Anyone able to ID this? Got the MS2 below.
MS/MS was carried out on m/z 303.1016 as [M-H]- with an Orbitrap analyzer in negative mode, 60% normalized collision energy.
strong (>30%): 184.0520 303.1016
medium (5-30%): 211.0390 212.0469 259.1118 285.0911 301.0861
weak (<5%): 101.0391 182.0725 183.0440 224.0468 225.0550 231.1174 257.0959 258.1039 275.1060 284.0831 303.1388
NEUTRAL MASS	304.1099
FORMULA	C20H16O3
SMILES	O=C1CCc2cccc3c(O)c(Cc4ccccc4)c(O)c1c23
NAME	2-benzyl-3,9-dihydroxy-7,8-dihydro-1H-phenalen-1-one
